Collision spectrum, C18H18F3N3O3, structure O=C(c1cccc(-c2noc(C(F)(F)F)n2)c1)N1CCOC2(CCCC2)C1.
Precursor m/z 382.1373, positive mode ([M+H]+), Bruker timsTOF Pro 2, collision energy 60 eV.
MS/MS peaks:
Less abundant, 5-30%: 213.028 [C9H4F3N2O+],193.022,165.027,163.031,135.036,127.030,90.034 [C6H4N+],81.070 [C6H9+],79.055. Abundant, 30-100%: 241.023 [C10H4F3N2O2+],144.033,116.038.
